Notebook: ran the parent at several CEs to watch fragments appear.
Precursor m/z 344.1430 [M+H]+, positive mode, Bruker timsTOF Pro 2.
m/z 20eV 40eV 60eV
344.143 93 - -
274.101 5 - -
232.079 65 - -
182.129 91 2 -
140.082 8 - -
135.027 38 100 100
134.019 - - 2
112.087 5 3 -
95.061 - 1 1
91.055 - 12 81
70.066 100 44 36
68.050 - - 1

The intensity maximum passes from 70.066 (C4H8N+) at low energy to 135.027 (C8H7S+) at high energy.
{"formula": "C18H21N3O2S", "smiles": "CC(C)c1nc(C2CCCN2C(=O)C2Cc3ccccc3S2)no1"}
